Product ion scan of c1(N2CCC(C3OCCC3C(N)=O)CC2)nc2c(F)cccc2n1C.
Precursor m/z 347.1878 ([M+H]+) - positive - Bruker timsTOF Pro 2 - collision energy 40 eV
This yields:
# m/z;intensity;Ion
165.071;0.02;
166.078;0.06;C8H9FN3+
178.078;1.00;C9H9FN3+
244.126;0.03;C14H15FN3+
262.136;0.13;C14H17FN3O+
302.167;0.02;C17H21FN3O+
304.183;0.02;C17H23FN3O+
330.162;0.30;C18H21FN3O2+
347.188;0.35;C18H24FN4O2+
CCS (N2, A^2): 176.4
